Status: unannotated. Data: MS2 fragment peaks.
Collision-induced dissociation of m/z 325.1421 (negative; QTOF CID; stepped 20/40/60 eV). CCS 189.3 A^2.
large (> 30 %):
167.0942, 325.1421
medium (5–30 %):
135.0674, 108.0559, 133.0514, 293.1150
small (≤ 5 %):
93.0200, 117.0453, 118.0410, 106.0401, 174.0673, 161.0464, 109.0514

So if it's [M-H]-, the molecule itself is 325.1421 + 1.0073 = 326.1494 Da.
Accurate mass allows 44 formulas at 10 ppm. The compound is C16H18N6O2 (+0.8 ppm, 11 rings plus double bonds).
Sub-formulas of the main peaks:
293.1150 C15H13N6O-, loss of methanol (CH4O)
167.0942 C7H11N4O-, loss of C9H6N2O
135.0674 C6H7N4-, loss of C10H10N2O2
133.0514 C6H5N4-, loss of C10H12N2O2
108.0559 C5H6N3-, loss of C11H11N3O2
What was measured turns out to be COC1CC(c2ncn[nH]2)N(C(=O)Cn2ncc3ccccc32)C1, i.e. C16H18N6O2.
